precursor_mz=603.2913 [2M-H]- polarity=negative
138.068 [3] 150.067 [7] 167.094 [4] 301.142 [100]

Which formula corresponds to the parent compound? C14H18N6O2. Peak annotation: 301.142 C14H17N6O2-; 167.094 C7H11N4O-; 150.067 C7H8N3O-. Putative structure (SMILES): O=C(c1cnn(C2CC2)c1)N1CCC(c2nc(=O)[nH][nH]2)CC1. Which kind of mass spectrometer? Bruker timsTOF Pro 2. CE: 60 eV. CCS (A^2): 244.4.
